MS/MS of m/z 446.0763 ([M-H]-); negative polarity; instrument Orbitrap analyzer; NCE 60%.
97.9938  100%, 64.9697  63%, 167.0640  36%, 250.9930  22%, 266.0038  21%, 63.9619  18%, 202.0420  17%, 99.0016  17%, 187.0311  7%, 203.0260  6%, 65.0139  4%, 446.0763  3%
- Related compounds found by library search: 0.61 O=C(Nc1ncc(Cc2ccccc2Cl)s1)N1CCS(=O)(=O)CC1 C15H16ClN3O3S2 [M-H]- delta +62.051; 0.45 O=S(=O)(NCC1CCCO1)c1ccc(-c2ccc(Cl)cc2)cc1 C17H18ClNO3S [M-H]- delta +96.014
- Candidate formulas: C11H20F3NO14 (0.0 ppm), C20H22N3O3PS2 (-1.0 ppm), C21H22ClN3O2S2 (-1.4 ppm), C14H27ClF4NO2PS2 (-2.2 ppm), C22H23ClNO3PS (+2.5 ppm); 155 CHNOPSFCl formulas within 5 ppm
- Predicted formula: C21H22ClN3O2S2
- Give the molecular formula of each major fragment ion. 250.9930 C12H8ClO2S-, 99.0016 C3H3N2S-, 97.9938 C3H2N2S-, 64.9697 HO2S-, 63.9619 O2S-
- SMILES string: O=S(=O)(NCC1CCCN(c2nccs2)C1)c1cccc(-c2ccc(Cl)cc2)c1
